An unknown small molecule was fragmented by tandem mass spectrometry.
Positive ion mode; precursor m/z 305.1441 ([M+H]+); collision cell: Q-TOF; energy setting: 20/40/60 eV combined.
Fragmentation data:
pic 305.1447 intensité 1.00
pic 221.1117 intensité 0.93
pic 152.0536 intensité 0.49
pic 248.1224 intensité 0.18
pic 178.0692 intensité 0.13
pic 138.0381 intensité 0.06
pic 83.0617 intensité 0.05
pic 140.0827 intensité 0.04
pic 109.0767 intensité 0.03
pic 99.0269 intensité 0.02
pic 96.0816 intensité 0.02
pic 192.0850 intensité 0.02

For [M+H]+ the neutral molecule weighs 305.1441 - 1.0073 = 304.1368.
Mass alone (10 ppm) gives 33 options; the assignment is C15H20N4OS, error +3.4 ppm, RDBE 8.
Fragment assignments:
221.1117 C12H17N2S+, loss of C3H4N2O
178.0692 C10H12NS+, loss of C5H9N3O
152.0536 C8H10NS+, loss of C7H11N3O
140.0827 C6H10N3O+, loss of C9H11NS
138.0381 C7H8NS+, loss of C8H13N3O
Cleaved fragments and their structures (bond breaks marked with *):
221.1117 *CN1CCCC(c2nc3c(s2)CCC3)C1
138.0381 *C(*)c1nc2c(s1)CCC2
Note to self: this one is Cc1nonc1CN1CCCC(c2nc3c(s2)CCC3)C1, C15H20N4OS.
